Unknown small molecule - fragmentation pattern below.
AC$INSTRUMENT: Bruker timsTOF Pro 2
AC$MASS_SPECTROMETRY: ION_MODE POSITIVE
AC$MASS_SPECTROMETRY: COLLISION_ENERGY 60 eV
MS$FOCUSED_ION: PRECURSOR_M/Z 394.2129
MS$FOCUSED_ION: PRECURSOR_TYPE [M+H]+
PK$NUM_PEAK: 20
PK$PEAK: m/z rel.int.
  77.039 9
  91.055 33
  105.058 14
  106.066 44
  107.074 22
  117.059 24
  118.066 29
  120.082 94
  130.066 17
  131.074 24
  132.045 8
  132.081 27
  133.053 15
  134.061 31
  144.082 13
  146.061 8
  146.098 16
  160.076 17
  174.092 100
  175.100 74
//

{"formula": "C23H27N3O3", "smiles": "Cc1ccc(N2CCC(Nc3cccc(C(=O)N4CCOCC4)c3C)C2=O)cc1"}
